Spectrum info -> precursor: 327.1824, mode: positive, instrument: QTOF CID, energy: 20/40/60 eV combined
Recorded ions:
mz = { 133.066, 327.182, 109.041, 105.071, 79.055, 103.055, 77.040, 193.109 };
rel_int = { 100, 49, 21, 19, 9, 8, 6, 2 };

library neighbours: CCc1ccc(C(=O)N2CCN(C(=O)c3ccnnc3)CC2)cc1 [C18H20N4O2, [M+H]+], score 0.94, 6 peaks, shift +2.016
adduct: [M+NH4]+
candidate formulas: C18H19N3O2 (+2.7 ppm), C8H20FN9OS (-3.2 ppm), C10H20F5N3O2 (+3.3 ppm), C13H19F4N3O (+7.0 ppm); 26 CHNOPSFCl formulas within 10 ppm
formula: C18H19N3O2
rdbe: 11
name: 3-[4-(1,3-dimethyl-1H-pyrrole-2-carbonyl)morpholin-2-yl]benzonitrile
smiles: Cc1ccn(C)c1C(=O)N1CCOC(c2cccc(C#N)c2)C1
